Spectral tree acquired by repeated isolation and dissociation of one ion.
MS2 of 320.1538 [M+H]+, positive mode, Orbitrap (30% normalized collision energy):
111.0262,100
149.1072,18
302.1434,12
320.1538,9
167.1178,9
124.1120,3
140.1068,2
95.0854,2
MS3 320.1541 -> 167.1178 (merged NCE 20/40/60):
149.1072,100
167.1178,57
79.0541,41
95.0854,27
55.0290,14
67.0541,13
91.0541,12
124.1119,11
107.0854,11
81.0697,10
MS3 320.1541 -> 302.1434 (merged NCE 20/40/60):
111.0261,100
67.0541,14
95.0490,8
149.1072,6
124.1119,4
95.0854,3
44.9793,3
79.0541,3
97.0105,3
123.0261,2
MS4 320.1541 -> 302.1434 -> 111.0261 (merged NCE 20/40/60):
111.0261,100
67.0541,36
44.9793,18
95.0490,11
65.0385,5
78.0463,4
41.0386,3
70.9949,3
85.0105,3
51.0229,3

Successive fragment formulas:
C15H22N5OS+ -(H2O)-> C15H20N5S+ -(C9H13N5)-> C6H7S+
{"formula": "C15H21N5OS", "smiles": "OC1CCC2CN(c3nnnn3CCc3cccs3)CC2C1", "name": "rac-(3aR,5R,7aS)-2-{1-[2-(thiophen-2-yl)ethyl]-1H-1,2,3,4-tetrazol-5-yl}-octahydro-1H-isoindol-5-ol"}
